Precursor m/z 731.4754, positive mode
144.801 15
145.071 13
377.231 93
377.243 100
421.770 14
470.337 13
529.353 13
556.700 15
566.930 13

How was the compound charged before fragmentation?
[2M+Na]+
Give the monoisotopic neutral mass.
354.2420
Formula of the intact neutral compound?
C21H30N4O
Give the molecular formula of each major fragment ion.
377.231 C21H30N4NaO+
Which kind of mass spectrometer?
Bruker timsTOF Pro 2
Energy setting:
stepped 20/40/60 eV
Collision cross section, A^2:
275.5
